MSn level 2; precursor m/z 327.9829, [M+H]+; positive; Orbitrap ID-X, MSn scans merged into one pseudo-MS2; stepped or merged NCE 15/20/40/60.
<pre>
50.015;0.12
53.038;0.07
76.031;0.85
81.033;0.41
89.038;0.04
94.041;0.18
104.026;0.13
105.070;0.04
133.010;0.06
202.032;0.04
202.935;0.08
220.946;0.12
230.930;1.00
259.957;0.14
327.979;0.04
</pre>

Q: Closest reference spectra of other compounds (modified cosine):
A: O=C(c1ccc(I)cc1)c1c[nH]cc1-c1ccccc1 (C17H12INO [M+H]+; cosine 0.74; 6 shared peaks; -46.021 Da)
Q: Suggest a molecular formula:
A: C12H10INO2
Q: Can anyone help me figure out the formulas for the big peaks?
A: 259.957 C8H7INO+; 230.930 C7H4IO+; 104.026 C7H4O+; 81.033 C5H5O+; 76.031 C6H4+
Q: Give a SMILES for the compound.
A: c1coc(CNC(=O)c2ccc(I)cc2)c1
